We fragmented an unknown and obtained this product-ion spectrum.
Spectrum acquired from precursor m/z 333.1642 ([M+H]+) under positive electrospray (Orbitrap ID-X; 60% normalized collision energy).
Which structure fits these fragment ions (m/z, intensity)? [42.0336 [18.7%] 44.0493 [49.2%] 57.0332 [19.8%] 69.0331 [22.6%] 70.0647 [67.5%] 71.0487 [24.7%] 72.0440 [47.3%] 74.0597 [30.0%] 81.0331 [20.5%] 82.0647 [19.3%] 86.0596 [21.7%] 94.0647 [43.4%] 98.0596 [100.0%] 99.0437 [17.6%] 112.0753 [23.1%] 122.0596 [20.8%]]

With [M+H]+ as the ion type, we get M = 333.1642 - 1.0073 = 332.1569.
Elemental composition C14H24N2O7 (-4.3 ppm, RDBE 4), picked from 27 formulas within 5 ppm.
So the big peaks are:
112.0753 C6H10NO+, loss of C8H15NO6
98.0596 C5H8NO+, loss of C9H17NO6
94.0647 C6H8N+, loss of C8H17NO7
74.0597 C3H8NO+, loss of C11H17NO6
72.0440 C3H6NO+, loss of C11H19NO6
71.0487 C4H7O+, loss of C10H18N2O6
70.0647 C4H8N+, loss of C10H17NO7
69.0331 C4H5O+, loss of C10H20N2O6
44.0493 C2H6N+, loss of C12H19NO7
Structural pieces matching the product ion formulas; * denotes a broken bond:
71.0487 *C(=O)CC(*)C
69.0331 *C(=O)CC(*)C
Identified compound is Spectinomycin; C14H24N2O7; OC12OC3C(NC)C(O)C(NC)C(O)C3OC1OC(C)CC2=O
To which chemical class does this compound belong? Organoheterocyclic compounds > Dioxanes > 1,4-dioxanes
Which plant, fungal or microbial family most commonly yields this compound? Streptomycetaceae
